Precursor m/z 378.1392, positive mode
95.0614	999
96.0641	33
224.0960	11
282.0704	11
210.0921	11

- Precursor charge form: [M+H]+
- Neutral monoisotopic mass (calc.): 377.1310
- Which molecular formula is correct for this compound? C20H19N5OS
- What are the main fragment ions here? 95.0614 C5H7N2+
- What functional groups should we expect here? methoxy; thioether; benzene ring; pyrazole
- Assigned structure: COc1ccc(-c2nnc(SCc3ccn(C)n3)n2-c2ccccc2)cc1
- Instrument: Bruker timsTOF Pro 2
- Which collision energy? 60 eV
- CCS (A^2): 190.9
